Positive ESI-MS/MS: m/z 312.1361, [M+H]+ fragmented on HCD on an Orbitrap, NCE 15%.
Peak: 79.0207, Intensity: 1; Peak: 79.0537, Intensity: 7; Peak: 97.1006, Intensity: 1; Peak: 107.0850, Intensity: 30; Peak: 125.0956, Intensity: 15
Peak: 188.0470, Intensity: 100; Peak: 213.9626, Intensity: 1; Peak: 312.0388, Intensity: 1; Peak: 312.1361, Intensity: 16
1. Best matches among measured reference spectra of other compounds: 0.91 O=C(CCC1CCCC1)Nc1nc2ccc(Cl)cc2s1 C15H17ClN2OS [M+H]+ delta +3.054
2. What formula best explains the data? C16H22ClNO3
3. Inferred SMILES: COc1cc(NC(=O)CCC2CCCC2)c(OC)cc1Cl
